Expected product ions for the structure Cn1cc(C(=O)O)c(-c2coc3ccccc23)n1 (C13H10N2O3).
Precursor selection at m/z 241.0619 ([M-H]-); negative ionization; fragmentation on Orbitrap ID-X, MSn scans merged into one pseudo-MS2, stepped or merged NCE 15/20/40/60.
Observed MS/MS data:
54.0347 33
65.9983 5
117.0344 5 C8H5O-
142.0296 9
182.0482 38 C11H6N2O-
197.0716 100 C12H9N2O-
241.0617 7 C13H9N2O3-
